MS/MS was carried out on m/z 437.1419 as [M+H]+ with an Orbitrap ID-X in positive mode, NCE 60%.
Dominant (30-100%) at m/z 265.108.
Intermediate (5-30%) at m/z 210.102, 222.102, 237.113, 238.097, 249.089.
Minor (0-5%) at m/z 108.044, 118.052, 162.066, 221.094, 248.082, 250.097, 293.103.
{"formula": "C23H18F2N4O3", "smiles": "O=C(COc1ccc(F)c(F)c1)N1CCc2c(nc3cc(-c4ccccc4)[nH]n3c2=O)C1"}
